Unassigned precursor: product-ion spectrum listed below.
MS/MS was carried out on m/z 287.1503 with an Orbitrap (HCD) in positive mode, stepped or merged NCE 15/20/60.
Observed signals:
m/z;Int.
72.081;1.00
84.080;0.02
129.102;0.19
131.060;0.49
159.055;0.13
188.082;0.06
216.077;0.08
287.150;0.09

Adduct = [M+H]+
Neutral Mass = 286.1430
Precursor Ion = C15H19N4O2+
Fragments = 216.077 C11H10N3O2+, 159.055 C9H7N2O+, 131.060 C8H7N2+, 129.102 C6H13N2O+, 72.081 C4H10N+
Neutral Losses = C4H9N (pyrrolidine) to 216.077
Formula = C15H18N4O2
Rdbe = 9
Groups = amide; benzene ring; pyrrolidine; pyrazole
Smiles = O=C(Cc1ccc2[nH]ncc2c1)NCC(=O)N1CCCC1
